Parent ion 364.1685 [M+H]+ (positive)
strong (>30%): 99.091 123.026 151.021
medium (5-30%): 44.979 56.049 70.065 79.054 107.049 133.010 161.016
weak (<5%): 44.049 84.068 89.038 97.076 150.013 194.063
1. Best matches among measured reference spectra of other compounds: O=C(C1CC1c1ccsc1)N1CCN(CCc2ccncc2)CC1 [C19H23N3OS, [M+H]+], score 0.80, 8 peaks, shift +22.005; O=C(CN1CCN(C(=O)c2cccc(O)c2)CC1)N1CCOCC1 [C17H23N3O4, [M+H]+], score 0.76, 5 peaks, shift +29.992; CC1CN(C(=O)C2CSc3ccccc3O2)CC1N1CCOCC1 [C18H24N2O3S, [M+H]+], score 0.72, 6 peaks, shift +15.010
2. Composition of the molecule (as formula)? C18H25N3O3S
3. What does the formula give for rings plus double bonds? 8
4. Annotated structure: O=C(CN1CCN(C(=O)C2CC2c2ccsc2)CC1)N1CCOCC1
5. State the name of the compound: rac-1-(morpholin-4-yl)-2-{4-[(1R,2R)-2-(thiophen-3-yl)cyclopropanecarbonyl]piperazin-1-yl}ethan-1-one
6. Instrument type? Orbitrap ID-X
7. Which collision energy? NCE 60%
